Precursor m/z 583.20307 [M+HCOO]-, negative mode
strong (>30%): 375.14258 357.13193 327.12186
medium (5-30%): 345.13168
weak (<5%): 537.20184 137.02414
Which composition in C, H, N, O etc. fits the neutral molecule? C26H34O12
Deduce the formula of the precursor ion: C27H35O14-
Metabolite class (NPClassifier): Shikimates and Phenylpropanoids; Lignans
Can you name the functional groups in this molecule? phenol; alcohol; methoxy; glycoside; benzene ring
Enter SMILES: COc1cc(C(O)C2COC(c3ccc(OC4OC(CO)C(O)C(O)C4O)c(OC)c3)C2CO)ccc1O
Which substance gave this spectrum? challenge-125
Instrument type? Orbitrap ID-X
Which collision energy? NCE 20%
